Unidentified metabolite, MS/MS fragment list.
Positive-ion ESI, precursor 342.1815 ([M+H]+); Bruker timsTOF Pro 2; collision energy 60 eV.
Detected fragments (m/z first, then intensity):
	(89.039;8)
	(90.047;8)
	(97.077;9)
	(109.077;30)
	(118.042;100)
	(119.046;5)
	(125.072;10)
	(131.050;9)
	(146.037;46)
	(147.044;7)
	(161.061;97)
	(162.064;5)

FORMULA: C19H23N3O3
SMILES: COc1ccc2oc(CNC3CCOC3c3cn(C)nc3C)cc2c1
NAME: (2R,3S)-2-(1,3-dimethyl-1H-pyrazol-4-yl)-N-[(5-methoxy-1-benzofuran-2-yl)methyl]oxolan-3-amine
